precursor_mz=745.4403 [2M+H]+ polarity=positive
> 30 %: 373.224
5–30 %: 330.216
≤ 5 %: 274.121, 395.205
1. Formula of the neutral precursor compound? C20H28N4O3
2. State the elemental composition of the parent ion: C40H57N8O6+
3. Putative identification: {3-[4-(3-methylpiperidine-1-carbonyl)piperidine-1-carbonyl]phenyl}urea
4. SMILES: C(=O)(c1cccc(NC(N)=O)c1)N1CCC(C(=O)N2CCCC(C)C2)CC1
5. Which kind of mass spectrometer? Bruker timsTOF Pro 2
6. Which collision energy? 40 eV
7. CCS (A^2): 272.7
